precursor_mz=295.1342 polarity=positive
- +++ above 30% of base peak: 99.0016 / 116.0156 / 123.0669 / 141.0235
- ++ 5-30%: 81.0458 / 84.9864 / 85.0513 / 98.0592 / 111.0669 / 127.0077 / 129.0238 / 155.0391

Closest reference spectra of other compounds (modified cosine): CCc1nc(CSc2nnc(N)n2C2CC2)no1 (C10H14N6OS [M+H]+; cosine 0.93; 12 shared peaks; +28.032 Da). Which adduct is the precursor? [M+H]+. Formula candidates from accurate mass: C13H24Cl2N2O (+1.2 ppm), C12H24ClN2O2P (+1.8 ppm), C12H18N6OS (+2.2 ppm), C13H20F2O5 (-3.3 ppm); 30 CHNOPSFCl formulas within 10 ppm. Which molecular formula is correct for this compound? C12H18N6OS. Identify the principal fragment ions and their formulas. 141.0235 C4H5N4S+; 129.0238 C3H5N4S+; 123.0669 C5H7N4+; 99.0016 C3H3N2S+; 84.9864 C2HN2S+. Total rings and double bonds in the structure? 7. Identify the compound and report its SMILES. CCCCc1nc(CSc2nnc(N)n2C2CC2)no1. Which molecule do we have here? 5-{[(5-butyl-1,2,4-oxadiazol-3-yl)methyl]sulfanyl}-4-cyclopropyl-4H-1,2,4-triazol-3-amine. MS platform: Bruker timsTOF Pro 2. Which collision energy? 60 eV. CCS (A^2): 169.4.
